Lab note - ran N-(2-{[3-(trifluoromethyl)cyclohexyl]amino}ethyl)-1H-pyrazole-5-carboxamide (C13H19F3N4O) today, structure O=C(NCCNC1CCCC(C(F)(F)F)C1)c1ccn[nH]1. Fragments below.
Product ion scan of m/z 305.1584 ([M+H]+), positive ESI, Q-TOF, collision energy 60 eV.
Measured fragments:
mz,intensity
94.0409,100
95.0256,88
109.0459,2
111.0616,2
138.0670,20
Ion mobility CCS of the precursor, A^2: 169.0
